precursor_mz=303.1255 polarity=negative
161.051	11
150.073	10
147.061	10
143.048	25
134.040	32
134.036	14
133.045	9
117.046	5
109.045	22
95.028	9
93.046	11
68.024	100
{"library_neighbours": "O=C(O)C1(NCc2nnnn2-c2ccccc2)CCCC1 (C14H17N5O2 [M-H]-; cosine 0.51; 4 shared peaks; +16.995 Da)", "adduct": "[M-H]-", "formula": "C15H17FN4O2", "fragments": "134.040 C8H5FN-; 109.045 C7H6F-; 68.024 C2H2N3-", "smiles": "O=C(O)C(c1ccc(F)cc1)N1CCCC(n2ccnn2)C1", "instrument": "Bruker timsTOF Pro 2", "collision_energy": "60 eV", "ccs": "193.6"}
